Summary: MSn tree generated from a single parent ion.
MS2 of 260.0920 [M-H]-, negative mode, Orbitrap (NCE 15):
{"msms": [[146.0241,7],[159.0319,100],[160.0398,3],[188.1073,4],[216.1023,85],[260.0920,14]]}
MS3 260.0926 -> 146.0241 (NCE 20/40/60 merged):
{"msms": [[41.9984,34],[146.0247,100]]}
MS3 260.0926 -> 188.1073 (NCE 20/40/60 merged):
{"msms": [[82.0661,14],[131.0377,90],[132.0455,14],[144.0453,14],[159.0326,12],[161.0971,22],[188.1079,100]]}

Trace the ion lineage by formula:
C14H14NO4- -(C6H10O2)-> C8H4NO2-
C14H14NO4- -(C2O3)-> C12H14NO-
Formula: C14H15NO4
Smiles: CCCCC(C(=O)O)N1C(=O)c2ccccc2C1=O
Name: 2-(1,3-dioxo-1,3-dihydro-2H-isoindol-2-yl)hexanoic acid
